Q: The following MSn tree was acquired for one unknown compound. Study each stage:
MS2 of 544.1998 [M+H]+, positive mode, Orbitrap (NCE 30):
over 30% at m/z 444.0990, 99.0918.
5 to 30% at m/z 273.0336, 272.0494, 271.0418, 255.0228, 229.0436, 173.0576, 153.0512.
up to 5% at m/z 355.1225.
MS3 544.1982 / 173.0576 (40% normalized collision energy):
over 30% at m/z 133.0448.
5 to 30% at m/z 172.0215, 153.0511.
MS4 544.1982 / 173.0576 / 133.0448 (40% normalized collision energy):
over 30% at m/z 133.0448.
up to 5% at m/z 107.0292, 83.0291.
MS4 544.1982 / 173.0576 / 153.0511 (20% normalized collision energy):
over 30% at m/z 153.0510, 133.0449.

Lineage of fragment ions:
C27H29F3N5O2S+, minus C18H21N5O2S gives C9H8F3+, minus F2H2 gives C9H6F+
C27H29F3N5O2S+, minus C18H21N5O2S gives C9H8F3+, minus FH gives C9H7F2+
Q: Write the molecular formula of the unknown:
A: C27H28F3N5O2S
Q: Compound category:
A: Trifluoromethylbenzenes
Q: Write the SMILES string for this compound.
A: CC(Oc1cc(-n2cnc3ccc(CN4CCN(C)CC4)cc32)sc1C(N)=O)c1ccccc1C(F)(F)F
